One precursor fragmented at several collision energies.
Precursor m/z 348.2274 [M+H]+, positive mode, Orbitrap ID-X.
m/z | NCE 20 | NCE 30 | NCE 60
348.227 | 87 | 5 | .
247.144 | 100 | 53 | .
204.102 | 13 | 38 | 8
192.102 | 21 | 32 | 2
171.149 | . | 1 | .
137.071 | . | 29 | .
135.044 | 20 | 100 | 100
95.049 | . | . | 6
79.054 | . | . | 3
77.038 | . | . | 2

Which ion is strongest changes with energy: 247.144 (C14H19N2O2+) at the low end, 135.044 (C8H7O2+) at the high end.
formula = C19H29N3O3
smiles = CCN(CC)C(=O)CN1CCCN(C(=O)c2ccccc2OC)CC1
